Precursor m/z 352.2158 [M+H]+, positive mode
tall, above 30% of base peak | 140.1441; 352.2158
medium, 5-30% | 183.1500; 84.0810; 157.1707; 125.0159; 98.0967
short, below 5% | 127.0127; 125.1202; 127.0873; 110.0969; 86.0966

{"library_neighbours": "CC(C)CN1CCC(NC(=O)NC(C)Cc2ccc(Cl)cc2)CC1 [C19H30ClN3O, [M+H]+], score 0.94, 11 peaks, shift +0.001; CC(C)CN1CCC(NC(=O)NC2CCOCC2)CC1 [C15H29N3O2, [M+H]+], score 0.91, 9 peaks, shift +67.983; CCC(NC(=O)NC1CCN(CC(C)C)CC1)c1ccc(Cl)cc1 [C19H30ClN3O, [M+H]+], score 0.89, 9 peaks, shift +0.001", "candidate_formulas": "C16H33NO5S (+1.6 ppm), C19H30ClN3O (+2.2 ppm), C12H24F3N9 (-6.1 ppm), C16H30FNO6 (+8.0 ppm), C13H29N5O6 (-9.3 ppm); 25 CHNOPSFCl formulas within 10 ppm", "formula": "C19H30ClN3O", "precursor_ion": "C19H31ClN3O+", "fragments": "183.1500 C10H19N2O+, 157.1707 C9H21N2+, 140.1441 C9H18N+, 127.0873 C6H11N2O+, 125.1202 C8H15N+, 125.0159 C7H6Cl+, 98.0967 C6H12N+, 84.0810 C5H10N+", "diagnostic_ions": "125.0159 = chlorobenzyl; 84.0810 = tetrahydropyridinium (piperidine type)", "smiles": "CC(C)CN1CCC(NC(=O)NC(C)Cc2cccc(Cl)c2)CC1", "instrument": "Bruker timsTOF Pro 2", "collision_energy": "stepped 20/40/60 eV", "ccs": "180.4"}
